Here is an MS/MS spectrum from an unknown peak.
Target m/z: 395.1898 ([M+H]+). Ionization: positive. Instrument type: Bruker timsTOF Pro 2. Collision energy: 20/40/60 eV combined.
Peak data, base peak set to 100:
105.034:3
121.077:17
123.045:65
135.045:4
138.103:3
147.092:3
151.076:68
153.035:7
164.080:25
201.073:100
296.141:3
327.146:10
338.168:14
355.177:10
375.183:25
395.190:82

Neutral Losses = FH (hydrogen fluoride) to 375.183
Formula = C19H24F2N4O3
Name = 1-{[4-(difluoromethoxy)-3-ethoxyphenyl]methyl}-1-methyl-3-(4,5,6,7-tetrahydro-1H-indazol-5-yl)urea
Smiles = CCOc1cc(CN(C)C(=O)NC2CCc3[nH]ncc3C2)ccc1OC(F)F
